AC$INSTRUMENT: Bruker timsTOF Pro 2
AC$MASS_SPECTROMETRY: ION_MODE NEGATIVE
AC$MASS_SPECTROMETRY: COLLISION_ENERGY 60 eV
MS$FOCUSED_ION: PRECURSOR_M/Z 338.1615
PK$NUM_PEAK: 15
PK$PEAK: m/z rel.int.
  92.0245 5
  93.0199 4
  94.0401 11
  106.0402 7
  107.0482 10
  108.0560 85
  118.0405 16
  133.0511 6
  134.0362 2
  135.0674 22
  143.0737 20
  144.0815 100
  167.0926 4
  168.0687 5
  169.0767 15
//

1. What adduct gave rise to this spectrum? [M-H]-
2. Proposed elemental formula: C18H21N5O2
3. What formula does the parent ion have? C18H20N5O2-
4. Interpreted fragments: 144.0815 C10H10N-, 143.0737 C10H9N-, 135.0674 C6H7N4-, 118.0405 C6H4N3-, 108.0560 C5H6N3-
5. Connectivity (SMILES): COC1CC(c2ncn[nH]2)N(C(=O)c2cc3c(C)cc(C)cc3[nH]2)C1
